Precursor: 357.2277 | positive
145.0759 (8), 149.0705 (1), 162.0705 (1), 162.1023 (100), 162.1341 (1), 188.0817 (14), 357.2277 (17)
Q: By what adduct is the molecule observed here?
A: [M+H]+
Q: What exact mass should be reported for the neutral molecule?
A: 356.2212
Q: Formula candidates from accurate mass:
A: C17H32ClF3N2 (-0.5 ppm), C15H28F4N4O (+1.4 ppm), C16H33FO7 (-1.7 ppm), C20H28N4O2 (-2.3 ppm), C14H34Cl2N6 (-5.0 ppm); 20 CHNOPSFCl formulas within 5 ppm
Q: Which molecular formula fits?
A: C20H28N4O2
Q: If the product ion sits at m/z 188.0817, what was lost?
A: C10H19NO
Q: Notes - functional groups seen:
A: urea, pyridine, imidazole
Q: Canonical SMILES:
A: Cc1ccc2nc(CNC(=O)NC3CCC4(CCOCC4)CC3)cn2c1
Q: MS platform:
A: Orbitrap ID-X
Q: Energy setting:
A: NCE 20
